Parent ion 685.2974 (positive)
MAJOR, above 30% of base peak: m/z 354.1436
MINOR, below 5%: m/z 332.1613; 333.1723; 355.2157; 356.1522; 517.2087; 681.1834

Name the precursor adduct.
[2M+Na]+
Monoisotopic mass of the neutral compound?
331.1532
Q: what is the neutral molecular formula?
C17H21N3O4
Instrument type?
Bruker timsTOF Pro 2
Collision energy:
stepped 20/40/60 eV
Collision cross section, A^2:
230.7
